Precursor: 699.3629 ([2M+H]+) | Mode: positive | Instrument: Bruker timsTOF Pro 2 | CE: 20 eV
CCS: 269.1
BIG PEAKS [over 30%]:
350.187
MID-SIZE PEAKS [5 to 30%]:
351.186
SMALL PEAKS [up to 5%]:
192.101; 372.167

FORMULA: C21H23N3O2
NAME: N-[(1-benzyl-1H-pyrazol-4-yl)methyl]-4-(methoxymethyl)-N-methylbenzamide
SMILES: COCc1ccc(C(=O)N(C)Cc2cnn(Cc3ccccc3)c2)cc1
